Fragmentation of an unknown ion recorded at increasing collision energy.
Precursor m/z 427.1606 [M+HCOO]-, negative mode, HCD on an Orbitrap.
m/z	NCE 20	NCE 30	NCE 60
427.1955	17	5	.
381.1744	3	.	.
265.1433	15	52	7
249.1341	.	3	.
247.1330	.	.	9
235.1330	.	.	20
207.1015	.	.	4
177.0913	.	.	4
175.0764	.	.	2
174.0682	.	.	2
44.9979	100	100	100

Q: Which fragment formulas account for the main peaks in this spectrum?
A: 265.1433 C15H21O4-; 235.1330 C14H19O3-; 44.9979 CHO2-
Q: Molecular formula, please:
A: C19H26O8
Q: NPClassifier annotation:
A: Terpenoids / Sesquiterpenoids
Q: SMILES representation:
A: C12(C)C(O)C(O)C(OC3C=C(C)C(OC(C)=O)CC31COC(C)=O)C21CO1
Q: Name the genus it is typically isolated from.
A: Magnolia
